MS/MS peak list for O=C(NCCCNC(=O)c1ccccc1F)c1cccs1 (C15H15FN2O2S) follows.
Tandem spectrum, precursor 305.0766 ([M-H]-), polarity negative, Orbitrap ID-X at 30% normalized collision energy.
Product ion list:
| m/z | rel. int. |
|---|---|
| 41.9980 | 999 |
| 81.0454 | 68 |
| 82.9956 | 448 |
| 95.0298 | 97 |
| 156.0122 | 162 |
| 201.0670 | 605 |
| 209.0391 | 86 |
| 305.0760 | 70 |
